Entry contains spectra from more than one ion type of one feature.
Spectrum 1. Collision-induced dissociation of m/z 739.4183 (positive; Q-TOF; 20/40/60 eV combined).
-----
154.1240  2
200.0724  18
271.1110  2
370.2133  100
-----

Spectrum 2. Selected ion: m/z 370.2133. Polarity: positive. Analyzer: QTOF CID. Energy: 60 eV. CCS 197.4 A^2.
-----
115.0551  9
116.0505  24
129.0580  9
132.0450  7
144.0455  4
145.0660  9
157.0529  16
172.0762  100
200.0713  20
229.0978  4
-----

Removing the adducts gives 369.2055 from 739.4183 as [2M+H]+; 369.2060 from 370.2133 as [M+H]+.
1. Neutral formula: C21H27N3O3
2. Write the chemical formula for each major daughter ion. from the [M+H]+ precursor, 229.0978 C13H13N2O2+, 200.0713 C12H10NO2+, 172.0762 C11H10NO+, 157.0529 C10H7NO+, 129.0580 C9H7N+
3. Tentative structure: C1CCCCN(C(=O)CCNC(=O)c2cc3cc(OC)ccc3nc2C)C1
4. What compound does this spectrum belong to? N-[3-(azepan-1-yl)-3-oxopropyl]-6-methoxy-2-methylquinoline-3-carboxamide
